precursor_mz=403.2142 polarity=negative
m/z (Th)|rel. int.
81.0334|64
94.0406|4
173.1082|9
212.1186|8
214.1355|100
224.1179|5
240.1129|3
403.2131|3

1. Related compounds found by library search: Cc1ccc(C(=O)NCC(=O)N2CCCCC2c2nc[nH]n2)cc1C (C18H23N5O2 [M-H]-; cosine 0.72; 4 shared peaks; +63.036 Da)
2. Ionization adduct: [M-H]-
3. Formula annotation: C24H28N4O2
4. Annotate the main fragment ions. 224.1179 C14H14N3-, 214.1355 C13H16N3-, 212.1186 C13H14N3-
5. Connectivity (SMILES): CC(C)c1ccc(Cn2nccc2NC(=O)C(=O)NC(C)(C)c2ccccc2)cc1
6. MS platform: Bruker timsTOF Pro 2
7. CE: 40 eV
8. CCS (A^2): 208.1
